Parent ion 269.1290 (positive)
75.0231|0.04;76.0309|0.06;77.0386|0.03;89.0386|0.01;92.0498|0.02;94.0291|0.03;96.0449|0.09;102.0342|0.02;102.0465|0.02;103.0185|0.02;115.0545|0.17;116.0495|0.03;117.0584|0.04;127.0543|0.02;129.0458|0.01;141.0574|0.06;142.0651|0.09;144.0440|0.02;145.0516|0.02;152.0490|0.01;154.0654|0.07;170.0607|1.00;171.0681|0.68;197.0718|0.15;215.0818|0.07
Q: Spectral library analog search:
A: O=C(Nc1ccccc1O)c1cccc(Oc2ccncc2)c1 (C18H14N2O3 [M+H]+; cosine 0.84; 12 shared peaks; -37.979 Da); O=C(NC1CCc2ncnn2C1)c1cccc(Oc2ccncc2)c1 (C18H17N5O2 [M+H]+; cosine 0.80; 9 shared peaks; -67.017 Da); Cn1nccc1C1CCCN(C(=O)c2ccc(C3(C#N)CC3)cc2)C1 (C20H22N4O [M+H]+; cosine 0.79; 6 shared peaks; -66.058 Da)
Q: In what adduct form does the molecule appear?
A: [M+H]+
Q: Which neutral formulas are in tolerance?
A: C16H16N2O2 (+2.0 ppm), C15H21ClO2 (-4.8 ppm), C11H22FO4P (-8.4 ppm); 19 CHNOPSFCl formulas within 10 ppm
Q: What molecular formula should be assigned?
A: C16H16N2O2
Q: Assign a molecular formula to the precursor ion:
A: C16H17N2O2+
Q: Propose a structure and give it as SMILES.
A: O=C(NCC1CC1)c1cccc(Oc2ccncc2)c1
Q: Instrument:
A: Bruker timsTOF Pro 2
Q: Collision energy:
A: 60 eV
Q: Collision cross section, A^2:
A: 172.7
